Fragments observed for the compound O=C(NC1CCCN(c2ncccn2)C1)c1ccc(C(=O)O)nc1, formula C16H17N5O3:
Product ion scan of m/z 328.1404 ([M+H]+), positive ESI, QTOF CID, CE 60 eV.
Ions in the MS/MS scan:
78.034:28[C5H4N+] 79.030:36[C4H3N2+] 81.045:8[C4H5N2+] 92.050:3[C6H6N+] 94.041:4[C4H4N3+] 96.056:8[C4H6N3+] 106.035:19 107.061:7[C6H7N2+] 108.056:56[C5H6N3+] 119.061:2[C7H7N2+] 120.056:9[C6H6N3+] 133.066:8 134.072:100[C7H8N3+] 146.072:6[C8H8N3+] 147.079:4 160.087:5[C9H10N3+] 162.103:15[C9H12N3+]
